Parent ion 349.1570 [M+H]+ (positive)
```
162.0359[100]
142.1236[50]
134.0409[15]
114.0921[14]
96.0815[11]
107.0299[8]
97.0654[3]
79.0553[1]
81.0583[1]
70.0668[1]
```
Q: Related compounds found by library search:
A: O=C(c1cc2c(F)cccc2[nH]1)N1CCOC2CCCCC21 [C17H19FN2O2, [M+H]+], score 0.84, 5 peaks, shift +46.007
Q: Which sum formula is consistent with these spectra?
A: C18H21FN2O4
Q: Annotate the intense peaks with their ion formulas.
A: 162.0359 C9H5FNO+, 142.1236 C8H16NO+, 134.0409 C8H5FN+, 114.0921 C6H12NO+, 96.0815 C6H10N+
Q: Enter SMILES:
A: CCOC1CC(NC(=O)c2cc3cc(F)ccc3[nH]2)(C(=O)O)C1(C)C
Q: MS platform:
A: Bruker timsTOF Pro 2
Q: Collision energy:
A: 40 eV
Q: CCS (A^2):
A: 182.5
